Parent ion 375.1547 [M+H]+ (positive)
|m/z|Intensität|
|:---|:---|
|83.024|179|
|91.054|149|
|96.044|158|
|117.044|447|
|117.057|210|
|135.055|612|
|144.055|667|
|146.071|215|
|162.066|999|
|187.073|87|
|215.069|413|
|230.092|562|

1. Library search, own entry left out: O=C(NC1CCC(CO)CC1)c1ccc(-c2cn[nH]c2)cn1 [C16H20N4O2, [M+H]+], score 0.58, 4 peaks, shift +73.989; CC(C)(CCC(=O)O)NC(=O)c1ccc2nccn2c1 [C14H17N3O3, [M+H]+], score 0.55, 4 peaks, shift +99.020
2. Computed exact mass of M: 374.1491
3. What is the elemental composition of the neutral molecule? C20H18N6O2
4. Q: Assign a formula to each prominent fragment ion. 230.092 C12H12N3O2+, 146.071 C8H8N3+, 144.055 C8H6N3+, 91.054 C7H7+
5. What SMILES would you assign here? COc1cccc(-c2cc(NC(=O)c3cccc(-n4cccn4)n3)n(C)n2)c1
6. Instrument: Orbitrap ID-X
7. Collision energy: NCE 60%
